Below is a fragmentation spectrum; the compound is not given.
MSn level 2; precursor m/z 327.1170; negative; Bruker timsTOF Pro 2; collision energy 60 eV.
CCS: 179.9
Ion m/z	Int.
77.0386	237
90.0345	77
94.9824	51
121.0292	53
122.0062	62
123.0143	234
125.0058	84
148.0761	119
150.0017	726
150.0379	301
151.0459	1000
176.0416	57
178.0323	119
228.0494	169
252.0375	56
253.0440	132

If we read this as [M-H]-, the neutral should be 327.1170 + 1.0073 = 328.1243 Da.
For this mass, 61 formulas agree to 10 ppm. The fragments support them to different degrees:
C18H20N2O2S -0.8 ppm, 100%
C13H21ClN6S +1.8 ppm, 100%
C11H20N8S2 -2.9 ppm, 100%
The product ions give C18H20N2O2S and C11H20N8S2 the same support; formula: C18H20N2O2S (-0.8 ppm, RDBE 10).
Fragment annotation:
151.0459 C8H9NS-, loss of C10H10NO2
150.0379 C8H8NS-, loss of C10H11NO2
150.0017 C7H4NOS-, loss of C11H15NO
123.0143 C6H5NS-, loss of C12H14NO2
77.0386 C6H5-, loss of C12H14N2O2S
Record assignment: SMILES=CCNC(=O)c1c(NC(=O)c2ccccc2)sc2c1CCCC2; formula=C18H20N2O2S
